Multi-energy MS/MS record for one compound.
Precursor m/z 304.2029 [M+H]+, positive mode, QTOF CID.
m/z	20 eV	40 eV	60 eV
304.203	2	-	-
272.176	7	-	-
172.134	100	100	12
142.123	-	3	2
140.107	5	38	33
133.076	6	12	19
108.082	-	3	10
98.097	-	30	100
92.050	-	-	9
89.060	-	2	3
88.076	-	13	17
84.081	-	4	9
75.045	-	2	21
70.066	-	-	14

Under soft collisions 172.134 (C9H18NO2+) leads; under hard collisions 98.097 (C6H12N+) leads.
{"fragments": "172.134 C9H18NO2+, 140.107 C8H14NO+, 133.076 C8H9N2+, 98.097 C6H12N+, 88.076 C4H10NO+, 75.045 C3H7O2+, 70.066 C4H8N+", "formula": "C17H25N3O2", "smiles": "C1(c2nc3ccccc3n2C)CCCCN1CC(OC)OC"}
